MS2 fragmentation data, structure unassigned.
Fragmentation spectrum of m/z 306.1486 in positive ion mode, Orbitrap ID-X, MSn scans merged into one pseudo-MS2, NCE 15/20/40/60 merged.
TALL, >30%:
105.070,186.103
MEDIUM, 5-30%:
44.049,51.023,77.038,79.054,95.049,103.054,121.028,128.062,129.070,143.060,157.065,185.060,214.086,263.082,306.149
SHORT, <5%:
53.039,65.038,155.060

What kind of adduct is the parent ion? [M+H]+
Molecular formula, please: C20H19NO2
Proposed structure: Cc1ccc(CNC(=O)COc2cccc3ccccc23)cc1
